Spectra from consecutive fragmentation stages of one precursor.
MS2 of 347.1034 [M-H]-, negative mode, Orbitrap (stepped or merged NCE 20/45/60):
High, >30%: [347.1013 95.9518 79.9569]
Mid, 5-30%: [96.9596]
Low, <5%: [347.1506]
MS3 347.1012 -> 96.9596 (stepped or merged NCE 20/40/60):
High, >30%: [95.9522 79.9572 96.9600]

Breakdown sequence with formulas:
C12H19N4O6S- -(C12H18N4O2)-> HO4S-
{"formula": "C12H20N4O6S", "class": "Organic acids and derivatives / Carboxylic acids and derivatives", "name": "Relebactam", "smiles": "O=C(NC1CCNCC1)C1CCC2CN1C(=O)N2OS(=O)(=O)O"}
